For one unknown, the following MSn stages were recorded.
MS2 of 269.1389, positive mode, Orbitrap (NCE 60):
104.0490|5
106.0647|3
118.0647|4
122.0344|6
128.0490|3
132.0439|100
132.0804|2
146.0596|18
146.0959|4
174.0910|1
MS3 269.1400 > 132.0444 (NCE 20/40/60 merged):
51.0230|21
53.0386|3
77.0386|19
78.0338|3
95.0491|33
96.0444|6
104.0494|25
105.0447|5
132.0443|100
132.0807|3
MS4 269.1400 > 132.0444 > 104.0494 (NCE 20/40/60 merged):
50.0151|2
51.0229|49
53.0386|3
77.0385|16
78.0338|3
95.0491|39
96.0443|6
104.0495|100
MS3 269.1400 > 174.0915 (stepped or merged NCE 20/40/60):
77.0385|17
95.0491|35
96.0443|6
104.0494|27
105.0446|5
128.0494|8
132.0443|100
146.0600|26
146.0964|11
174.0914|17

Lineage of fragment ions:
C15H17N4O+ -(C7H11N3)-> C8H6NO+ -(CO)-> C7H6N+
C15H17N4O+ -(C4H5N3)-> C11H12NO+
Adduct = [M+H]+
Formula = C15H16N4O
Smiles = C(=O)(Nc1cccnn1)N1CCCCc2ccccc21
